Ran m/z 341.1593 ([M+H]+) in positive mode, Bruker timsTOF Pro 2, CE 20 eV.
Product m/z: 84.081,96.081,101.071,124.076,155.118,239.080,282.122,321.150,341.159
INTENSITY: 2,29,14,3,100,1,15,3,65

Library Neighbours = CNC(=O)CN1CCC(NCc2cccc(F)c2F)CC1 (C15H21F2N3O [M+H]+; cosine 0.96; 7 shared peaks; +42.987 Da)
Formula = C16H19F3N4O
Fragments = 282.122 C14H15F3N3+; 155.118 C8H15N2O+; 96.081 C6H10N+
Smiles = CNC(=O)CN1CCC(Nc2cc(C#N)ccc2C(F)(F)F)CC1
